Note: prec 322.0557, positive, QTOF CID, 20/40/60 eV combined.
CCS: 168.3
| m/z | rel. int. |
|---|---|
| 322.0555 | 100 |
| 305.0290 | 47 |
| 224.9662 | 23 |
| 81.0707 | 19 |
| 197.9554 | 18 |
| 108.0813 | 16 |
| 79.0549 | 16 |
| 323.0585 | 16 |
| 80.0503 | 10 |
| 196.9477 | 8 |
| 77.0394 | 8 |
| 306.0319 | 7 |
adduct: [M+H]+
neutral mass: 321.0477
formula: C14H16BrN3O
diagnostic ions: 77.0394 = phenyl
smiles: NC1CCC2CN(c3noc4ccc(Br)cc34)CC12
